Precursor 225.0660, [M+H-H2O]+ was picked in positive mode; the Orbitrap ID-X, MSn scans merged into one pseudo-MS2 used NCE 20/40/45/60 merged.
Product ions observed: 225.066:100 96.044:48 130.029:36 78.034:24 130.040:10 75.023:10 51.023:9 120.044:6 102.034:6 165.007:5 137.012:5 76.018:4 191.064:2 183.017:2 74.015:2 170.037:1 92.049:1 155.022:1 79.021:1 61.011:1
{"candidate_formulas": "C13H10N2O3 (+0.6 ppm), C11H12F2N2S (+1.5 ppm), C6H16ClN4O2P (-2.7 ppm), C8H11ClN6O (+4.1 ppm), C7H11N6O2P (+4.9 ppm); 11 CHNOPSFCl formulas within 5 ppm", "formula": "C13H10N2O3", "fragments": "130.029 C8H4NO+, 120.044 C7H6NO+, 102.034 C7H4N+, 78.034 C5H4N+, 76.018 C5H2N+, 75.023 C6H3+", "smiles": "c1ccnc(NC(=O)c2ccccc2C(=O)O)c1"}
